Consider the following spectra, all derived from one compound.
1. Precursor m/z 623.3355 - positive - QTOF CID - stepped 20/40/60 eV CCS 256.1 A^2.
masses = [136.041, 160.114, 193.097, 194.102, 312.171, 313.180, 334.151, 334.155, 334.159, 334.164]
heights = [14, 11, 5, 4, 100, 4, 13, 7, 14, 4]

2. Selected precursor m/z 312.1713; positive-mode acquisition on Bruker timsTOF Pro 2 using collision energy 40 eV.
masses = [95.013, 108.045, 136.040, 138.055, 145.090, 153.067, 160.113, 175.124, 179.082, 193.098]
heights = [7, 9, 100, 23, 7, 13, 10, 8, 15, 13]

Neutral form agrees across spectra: 311.1641 from 623.3355 as [2M+H]+; 311.1640 from 312.1713 as [M+H]+.
{"formula": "C18H21N3O2", "fragments": "from the [M+H]+ precursor, 193.098 C10H13N2O2+; 179.082 C9H11N2O2+; 153.067 C7H9N2O2+; 138.055 C7H8NO2+; 136.040 C7H6NO2+", "smiles": "CN1CC(C)N(C(=O)c2ccc(=O)n(C)c2)Cc2ccccc21"}
